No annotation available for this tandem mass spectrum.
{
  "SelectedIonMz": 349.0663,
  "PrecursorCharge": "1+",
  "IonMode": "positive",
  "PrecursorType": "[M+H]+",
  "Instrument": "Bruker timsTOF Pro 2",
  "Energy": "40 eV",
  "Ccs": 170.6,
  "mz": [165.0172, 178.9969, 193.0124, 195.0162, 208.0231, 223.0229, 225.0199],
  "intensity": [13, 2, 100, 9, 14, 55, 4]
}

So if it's [M+H]+, the molecule itself is 349.0663 - 1.0073 = 348.0590 Da.
Formula: C16H13FN2O4S, +2.9 ppm, RDBE 11 (one of 131 candidates at 10 ppm).
Product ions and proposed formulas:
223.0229 C11H8FO2S+, loss of C5H6N2O2
208.0231 C10H7FNOS+, loss of C6H7NO3
193.0124 C10H6FOS+, loss of C6H8N2O3
165.0172 C9H6FS+, loss of C7H8N2O4
The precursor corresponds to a C16H13FN2O4S species with structure COC(=O)c1sc2cccc(F)c2c1CNC(=O)Cc1ccon1.
